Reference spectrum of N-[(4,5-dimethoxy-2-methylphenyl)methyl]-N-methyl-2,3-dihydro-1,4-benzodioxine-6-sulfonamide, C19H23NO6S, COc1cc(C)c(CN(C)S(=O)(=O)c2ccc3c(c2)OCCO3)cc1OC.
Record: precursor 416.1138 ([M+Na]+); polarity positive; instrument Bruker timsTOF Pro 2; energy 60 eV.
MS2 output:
| Mass | Rel. Int. |
| ----- | ----- |
| 91.055 | 49 |
| 103.054 | 58 |
| 105.070 | 88 |
| 107.049 | 109 |
| 120.057 | 65 |
| 121.065 | 223 |
| 122.073 | 146 |
| 132.057 | 31 |
| 149.060 | 66 |
| 150.068 | 91 |
| 165.092 | 1000 |
CCS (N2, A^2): 198.7
